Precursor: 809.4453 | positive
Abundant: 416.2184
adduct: [2M+Na]+
neutral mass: 393.2277
formula: C21H27N7O
instrument: Bruker timsTOF Pro 2
collision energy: 20 eV
ccs: 280.0
